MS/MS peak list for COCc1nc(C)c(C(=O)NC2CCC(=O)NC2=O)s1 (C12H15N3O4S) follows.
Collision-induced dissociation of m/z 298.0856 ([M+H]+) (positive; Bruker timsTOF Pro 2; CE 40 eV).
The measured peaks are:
**medium, 5–30 %** 140.016 [C6H6NOS+]
**strong, > 30 %** 84.044 [C4H6NO+]	112.022 [C5H6NS+]	139.009 [C6H5NOS+]	177.049 [C9H9N2S+]	193.043 [C9H9N2OS+]	203.028 [C10H7N2OS+]	207.023 [C9H7N2O2S+]
